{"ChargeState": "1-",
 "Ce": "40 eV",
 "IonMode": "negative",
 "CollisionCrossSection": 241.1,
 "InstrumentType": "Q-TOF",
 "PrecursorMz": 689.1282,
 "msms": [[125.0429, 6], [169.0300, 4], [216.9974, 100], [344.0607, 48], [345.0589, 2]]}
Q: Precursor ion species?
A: [2M-H]-
Q: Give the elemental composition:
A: C14H16FNO6S
Q: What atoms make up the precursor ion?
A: C28H31F2N2O12S2-
Q: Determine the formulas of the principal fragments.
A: 344.0607 C14H15FNO6S-, 216.9974 C8H6FO4S-
Q: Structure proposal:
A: O=S(=O)(c1cccc(F)c1C(=O)OC)N1CCCC1(C)C(=O)O
Q: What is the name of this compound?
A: 1-[3-fluoro-2-(methoxycarbonyl)benzenesulfonyl]-2-methylpyrrolidine-2-carboxylic acid
